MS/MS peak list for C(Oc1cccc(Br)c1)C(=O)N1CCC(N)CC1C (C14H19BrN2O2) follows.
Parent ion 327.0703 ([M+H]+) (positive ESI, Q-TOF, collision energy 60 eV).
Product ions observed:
154.949 999 C6H4Br+
78.046 277 C6H6+
76.031 121 C6H4+
77.039 116 C6H5+
184.957 108
75.023 100 C6H3+
96.081 80 C6H10N+
82.065 62 C5H8N+
Ion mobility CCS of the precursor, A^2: 171.4
